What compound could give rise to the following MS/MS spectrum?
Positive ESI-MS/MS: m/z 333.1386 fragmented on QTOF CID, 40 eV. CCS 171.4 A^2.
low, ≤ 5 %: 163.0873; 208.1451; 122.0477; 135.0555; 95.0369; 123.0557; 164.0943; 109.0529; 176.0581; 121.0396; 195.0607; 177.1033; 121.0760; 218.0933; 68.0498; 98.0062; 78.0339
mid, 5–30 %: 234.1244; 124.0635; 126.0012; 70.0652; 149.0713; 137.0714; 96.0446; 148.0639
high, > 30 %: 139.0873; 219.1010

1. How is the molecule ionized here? [M+H]+
2. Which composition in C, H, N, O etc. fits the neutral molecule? C16H20N4O2S
3. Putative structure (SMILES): CN(C)c1ncccc1OC1CCN(C(=O)Nc2ccsc2)C1
4. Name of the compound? 3-{[2-(dimethylamino)pyridin-3-yl]oxy}-N-(thiophen-3-yl)pyrrolidine-1-carboxamide
